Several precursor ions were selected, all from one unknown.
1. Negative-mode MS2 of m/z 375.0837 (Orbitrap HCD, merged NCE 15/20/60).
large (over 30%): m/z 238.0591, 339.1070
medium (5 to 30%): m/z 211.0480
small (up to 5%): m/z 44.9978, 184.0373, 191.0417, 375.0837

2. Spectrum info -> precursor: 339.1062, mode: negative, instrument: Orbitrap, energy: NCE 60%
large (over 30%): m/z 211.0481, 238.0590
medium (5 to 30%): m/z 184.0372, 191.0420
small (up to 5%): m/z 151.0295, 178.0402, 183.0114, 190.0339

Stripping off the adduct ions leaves 340.1143 from 375.0837 as [M+Cl]-; 340.1135 from 339.1062 as [M-H]-.
Give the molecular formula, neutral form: C15H15F3N4O2. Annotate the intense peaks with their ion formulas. from the [M+Cl]- precursor, 339.1070 C15H14F3N4O2-; 238.0591 C11H7F3N3-. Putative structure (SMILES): CC(CO)NC(=O)Nc1cnc(-c2cccc(C(F)(F)F)c2)cn1.
